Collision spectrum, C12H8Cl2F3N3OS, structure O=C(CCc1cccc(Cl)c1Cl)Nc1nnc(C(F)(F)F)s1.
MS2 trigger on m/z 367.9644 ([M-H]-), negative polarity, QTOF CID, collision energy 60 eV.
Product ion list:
57.9749 3 / 68.9941 2 / 72.9871 3 / 109.0021 100 / 112.9687 31 / 167.9825 6 / 167.9878 7 / 169.0403 6 / 178.0058 10 / 178.0099 4 / 191.9857 2 / 205.0150 7 / 205.0188 4 / 240.9942 14 / 241.0078 3
CCS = 174.1
